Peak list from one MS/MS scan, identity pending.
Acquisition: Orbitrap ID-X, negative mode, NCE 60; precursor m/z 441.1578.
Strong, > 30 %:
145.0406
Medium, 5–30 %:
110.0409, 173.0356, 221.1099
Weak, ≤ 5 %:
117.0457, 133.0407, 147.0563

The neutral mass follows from [M+HCOO]- as 441.1578 - 44.9982 = 396.1596 Da.
Elemental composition C21H21FN4O3 (-0.4 ppm, RDBE 13), picked from 59 formulas within 5 ppm.
Main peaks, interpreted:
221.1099 C12H14FN2O-, loss of C10H8N2O4
173.0356 C9H5N2O2-, loss of C13H17FN2O3
145.0406 C8H5N2O-, loss of C14H17FN2O4
117.0457 C7H5N2-, loss of C15H17FN2O5
110.0409 C6H5FN-, loss of C16H17N3O5
Suggested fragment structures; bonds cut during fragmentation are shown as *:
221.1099 *N1CCC(C(=O)Nc2cccc(F)c2)CC1
173.0356 *C(=O)Cn1c(=O)[nH]c2ccccc21
145.0406 *Cn1c(=O)[nH]c2ccccc21
110.0409 *Nc1cccc(F)c1
Everything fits O=C(Nc1cccc(F)c1)C1CCN(C(=O)Cn2c(=O)[nH]c3ccccc32)CC1, a C21H21FN4O3 molecule.
